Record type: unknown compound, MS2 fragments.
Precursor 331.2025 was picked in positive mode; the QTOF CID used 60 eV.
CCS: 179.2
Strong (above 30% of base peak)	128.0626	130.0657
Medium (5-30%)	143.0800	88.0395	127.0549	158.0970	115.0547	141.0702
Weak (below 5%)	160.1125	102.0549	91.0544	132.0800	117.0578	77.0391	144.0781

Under [M+H]+, neutral M equals 331.2025 - 1.0073 = 330.1952 Da.
25 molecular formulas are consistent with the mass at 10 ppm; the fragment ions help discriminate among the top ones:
C19H26N2O3 +2.7 ppm, 87%
C17H23FN6 -4.8 ppm, 79%
C12H23FN8O2 +7.3 ppm, 51%
C24H26O -9.5 ppm, 54%
Result: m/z 88.0395 explained (C3H6NO2+, C19H26N2O3); not explained (C17H23FN6).
The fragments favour C19H26N2O3 (+2.7 ppm; RDBE 8).
MS2 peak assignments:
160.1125 C11H14N+, loss of C8H13NO3
158.0970 C11H12N+, loss of C8H15NO3
141.0702 C11H9+, loss of C8H18N2O3
130.0657 C9H8N+, loss of C10H19NO3
128.0626 C10H8+, loss of C9H19N2O3
127.0549 C10H7+, loss of C9H20N2O3
115.0547 C9H7+, loss of C10H20N2O3
102.0549 C4H8NO2+, loss of C15H19NO
88.0395 C3H6NO2+, loss of C16H21NO
Q: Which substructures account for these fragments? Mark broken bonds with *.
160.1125 *N1Cc2ccccc2C2(CC2)C1
158.0970 *N1Cc2ccccc2C2(CC2)C1
141.0702 *Cc1ccccc1C1(C*)CC1
115.0547 *c1ccccc1C1(*)CC1
The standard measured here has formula C19H26N2O3 and structure C(C)(C)CC(NC(=O)OC)C(=O)N1Cc2ccccc2C2(CC2)C1.
